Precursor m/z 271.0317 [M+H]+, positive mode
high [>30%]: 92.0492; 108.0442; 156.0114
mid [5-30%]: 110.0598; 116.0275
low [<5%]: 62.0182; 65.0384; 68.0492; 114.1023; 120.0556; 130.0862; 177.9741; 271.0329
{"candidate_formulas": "C9H10N4O2S2 (-0.3 ppm), C17H6N2S (-2.8 ppm), C11H5F3N2O3 (-3.0 ppm), C6H11FN4O3S2 (-4.6 ppm); 23 CHNOPSFCl formulas within 5 ppm", "formula": "C9H10N4O2S2", "precursor_ion": "C9H11N4O2S2+", "fragments": "156.0114 C6H6NO2S+, 116.0275 C3H6N3S+, 92.0492 C6H6N+", "name": "sulfamethizole", "smiles": "Cc1nnc(NS(=O)(=O)c2ccc(N)cc2)s1", "instrument": "Orbitrap ID-X", "collision_energy": "NCE 30%"}
